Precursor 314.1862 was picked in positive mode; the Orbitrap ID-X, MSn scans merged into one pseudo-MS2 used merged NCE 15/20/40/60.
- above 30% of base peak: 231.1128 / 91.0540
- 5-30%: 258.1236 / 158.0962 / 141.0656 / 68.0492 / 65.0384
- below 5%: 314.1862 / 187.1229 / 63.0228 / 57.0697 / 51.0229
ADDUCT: [M+H]+
NEUTRAL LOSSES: C4H8 (butene) to 258.1236
FORMULA: C18H23N3O2
SMILES: CC(C)(C)OC(=O)N1CC2CC1C(C#N)N2Cc1ccccc1
